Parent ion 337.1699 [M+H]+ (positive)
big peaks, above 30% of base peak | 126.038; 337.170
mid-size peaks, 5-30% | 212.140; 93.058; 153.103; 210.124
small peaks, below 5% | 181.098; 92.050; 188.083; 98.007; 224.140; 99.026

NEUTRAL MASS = 336.1620
CANDIDATE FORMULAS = C16H30ClO3P (+1.5 ppm), C10H23F3N4O5 (+1.7 ppm), C16H24N4O2S (+1.9 ppm); 43 CHNOPSFCl formulas within 10 ppm
FORMULA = C16H24N4O2S
SMILES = N(C)(CCN1C(=O)NC2(CCCC2)C1=O)Cc1cnc(CC)s1
INSTRUMENT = Bruker timsTOF Pro 2
COLLISION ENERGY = 20/40/60 eV combined
CCS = 180.5
